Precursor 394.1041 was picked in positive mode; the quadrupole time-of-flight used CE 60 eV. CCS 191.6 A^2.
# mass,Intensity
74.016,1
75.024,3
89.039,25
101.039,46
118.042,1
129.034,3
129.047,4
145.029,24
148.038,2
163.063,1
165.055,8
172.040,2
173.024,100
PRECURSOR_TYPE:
[M+H]+
Formula:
C20H15N3O6
Canonical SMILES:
COc1ccc(-c2nonc2NC(=O)c2cc3ccccc3oc2=O)cc1OC
